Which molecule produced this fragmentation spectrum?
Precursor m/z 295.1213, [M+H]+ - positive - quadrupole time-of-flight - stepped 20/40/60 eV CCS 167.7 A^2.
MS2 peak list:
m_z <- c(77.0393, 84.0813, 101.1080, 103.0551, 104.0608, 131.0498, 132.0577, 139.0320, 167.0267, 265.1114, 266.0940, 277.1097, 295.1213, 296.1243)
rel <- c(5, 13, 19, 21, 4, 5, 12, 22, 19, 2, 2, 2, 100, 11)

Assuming [M+H]+, subtracting the adduct gives 295.1213 - 1.0073 = 294.1140 Da for the neutral.
Formula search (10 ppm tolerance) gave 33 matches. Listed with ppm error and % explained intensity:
C15H19ClN2O2 +1.8 ppm, 89%
C14H19N2O3P +2.4 ppm, 89%
C13H15FN4O3 +4.1 ppm, 89%
The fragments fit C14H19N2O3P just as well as C15H19ClN2O2, but the true formula is C15H19ClN2O2 (+1.8 ppm, RDBE 7).
Can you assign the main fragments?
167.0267 C9H8ClO+, loss of C6H12N2O
139.0320 C8H8Cl+, loss of C7H12N2O2
131.0498 C9H7O+, loss of C6H13ClN2O
103.0551 C8H7+, loss of C7H13ClN2O2
101.1080 C5H13N2+, loss of C10H7ClO2
84.0813 C5H10N+, loss of C10H10ClNO2
77.0393 C6H5+, loss of C9H15ClN2O2; phenyl
Structure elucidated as NCC1CCN(C(=O)C2COc3ccc(Cl)cc3C2)C1; its formula is C15H19ClN2O2.
